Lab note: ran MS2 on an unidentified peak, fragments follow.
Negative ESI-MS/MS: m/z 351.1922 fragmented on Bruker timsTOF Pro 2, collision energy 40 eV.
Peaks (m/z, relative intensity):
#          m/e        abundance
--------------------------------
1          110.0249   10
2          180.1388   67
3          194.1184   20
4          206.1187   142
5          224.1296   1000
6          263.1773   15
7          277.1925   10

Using [M-H]-, the arithmetic 351.1922 + 1.0073 gives 352.1995 Da for M.
Formula: C18H28N2O5, -1.0 ppm, RDBE 6 (one of 36 candidates at 10 ppm).
Explaining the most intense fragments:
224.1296 C12H18NO3-, loss of C6H9NO2
206.1187 C12H16NO2-, loss of C6H11NO3
180.1388 C11H18NO-, loss of C7H9NO4
Q: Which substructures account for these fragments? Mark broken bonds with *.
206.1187 *C(=O)C1CC(=O)N(C2CCCCCC2)C1
180.1388 *C1CC(=O)N(C2CCCCCC2)C1
The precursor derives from 2-[4-(1-cycloheptyl-5-oxopyrrolidine-3-carbonyl)morpholin-2-yl]acetic acid (C18H28N2O5), SMILES OC(=O)CC1CN(C(=O)C2CC(=O)N(C3CCCCCC3)C2)CCO1.
